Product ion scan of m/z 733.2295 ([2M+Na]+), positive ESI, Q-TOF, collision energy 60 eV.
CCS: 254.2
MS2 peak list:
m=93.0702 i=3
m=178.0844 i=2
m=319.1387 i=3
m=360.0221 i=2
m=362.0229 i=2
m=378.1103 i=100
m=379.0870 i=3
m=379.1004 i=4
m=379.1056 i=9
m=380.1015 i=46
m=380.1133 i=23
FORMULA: C17H22ClNO5
PRECURSOR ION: C34H44Cl2N2NaO10+
SMILES: COc1ccc(Cl)cc1CC(=O)NCC(C(=O)O)C1CCOCC1
